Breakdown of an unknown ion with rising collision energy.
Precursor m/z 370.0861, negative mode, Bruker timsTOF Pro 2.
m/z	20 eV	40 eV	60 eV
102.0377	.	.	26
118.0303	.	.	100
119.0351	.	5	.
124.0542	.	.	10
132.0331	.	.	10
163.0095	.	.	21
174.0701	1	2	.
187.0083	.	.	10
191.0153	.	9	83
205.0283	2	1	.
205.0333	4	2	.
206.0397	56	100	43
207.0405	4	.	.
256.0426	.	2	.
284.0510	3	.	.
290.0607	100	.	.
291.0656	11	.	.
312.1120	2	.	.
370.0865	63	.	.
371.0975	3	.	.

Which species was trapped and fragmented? [M-H]-. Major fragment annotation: 290.0607 C13H12N3O3S-; 206.0397 C9H8N3OS-. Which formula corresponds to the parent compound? C18H17N3O4S. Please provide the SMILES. COc1cccc(-c2nnc(SC3CCOC3=O)n2Cc2ccco2)c1.
